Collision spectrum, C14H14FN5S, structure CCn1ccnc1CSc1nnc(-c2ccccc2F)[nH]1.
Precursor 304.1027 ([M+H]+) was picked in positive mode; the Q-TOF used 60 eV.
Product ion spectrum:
short (below 5%): [90.0344 [C6H4N+] / 95.0611 [C5H7N2+] / 107.0610 [C6H7N2+] / 113.0175 [C4H5N2S+] / 117.0455 / 122.0408 / 141.0490 [C6H9N2S+] / 164.0628 [C8H7FN3+]]
medium (5-30%): [82.0526 [C4H6N2+]]
tall (above 30% of base peak): [81.0452 [C4H5N2+] / 109.0767 [C6H9N2+]]
